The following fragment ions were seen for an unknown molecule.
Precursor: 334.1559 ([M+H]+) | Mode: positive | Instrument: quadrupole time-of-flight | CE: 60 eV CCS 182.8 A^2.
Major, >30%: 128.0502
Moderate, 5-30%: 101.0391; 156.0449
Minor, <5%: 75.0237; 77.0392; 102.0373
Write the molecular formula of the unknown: C20H19N3O2
Identify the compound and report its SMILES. O=C(c1cccc2cccnc12)N1CCN(c2ccccc2O)CC1
What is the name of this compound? 2-[4-(quinoline-8-carbonyl)piperazin-1-yl]phenol
